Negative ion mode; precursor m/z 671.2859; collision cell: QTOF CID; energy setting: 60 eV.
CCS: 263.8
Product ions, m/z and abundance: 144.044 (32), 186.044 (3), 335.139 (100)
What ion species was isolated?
[2M-H]-
What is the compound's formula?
C20H20N2O3
Annotation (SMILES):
CCCOc1ccc(CNC(=O)c2c[nH]c(=O)c3ccccc23)cc1
Chemical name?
1-oxo-N-[(4-propoxyphenyl)methyl]-1,2-dihydroisoquinoline-4-carboxamide
